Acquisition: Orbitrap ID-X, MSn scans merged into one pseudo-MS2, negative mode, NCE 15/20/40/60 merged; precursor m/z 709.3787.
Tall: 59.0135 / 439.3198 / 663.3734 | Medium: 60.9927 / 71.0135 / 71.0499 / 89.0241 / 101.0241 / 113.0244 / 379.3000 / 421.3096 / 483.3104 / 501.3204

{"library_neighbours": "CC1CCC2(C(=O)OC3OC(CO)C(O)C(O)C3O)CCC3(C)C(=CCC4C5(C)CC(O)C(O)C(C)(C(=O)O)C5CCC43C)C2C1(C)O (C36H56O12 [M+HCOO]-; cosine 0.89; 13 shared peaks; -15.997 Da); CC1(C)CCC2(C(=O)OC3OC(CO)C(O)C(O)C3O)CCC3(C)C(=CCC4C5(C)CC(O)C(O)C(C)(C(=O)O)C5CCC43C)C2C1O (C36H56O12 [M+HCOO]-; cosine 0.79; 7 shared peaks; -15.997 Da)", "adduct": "[M+HCOO]-", "neutral_mass": "664.3823", "formula": "C36H56O11", "diagnostic_ions": "113.0244 = hexuronic-acid or hexose ring fragment, 59.0135 = acetate or sugar cross-ring ion", "class": "Lipids and lipid-like molecules > Prenol lipids > Terpene glycosides", "np_class": "Terpenoids > Triterpenoids", "name": "Ilexsaponin A1", "smiles": "CC1CCC2(C(=O)OC3OC(CO)C(O)C(O)C3O)CCC3(C)C(=CCC4C5(C)CCC(O)C(C)(C(=O)O)C5CCC43C)C2C1(C)O"}
